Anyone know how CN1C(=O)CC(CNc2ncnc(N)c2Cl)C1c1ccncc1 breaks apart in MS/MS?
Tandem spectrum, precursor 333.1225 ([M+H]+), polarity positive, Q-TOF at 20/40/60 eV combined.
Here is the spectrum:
80.0501 172 C5H6N+
105.0450 38 C6H5N2+
110.0603 113 C6H8NO+
117.0576 59 C8H7N+
118.0653 42 C8H8N+
120.0810 36 C8H10N+
130.0656 206 C9H8N+
132.0812 36 C9H10N+
145.0280 85 C4H6ClN4+
157.0280 266 C5H6ClN4+
158.0609 33 C10H8NO+
161.1081 58 C10H13N2+
177.1030 75 C10H13N2O+
189.1030 290 C11H13N2O+
333.1231 999 C15H18ClN6O+
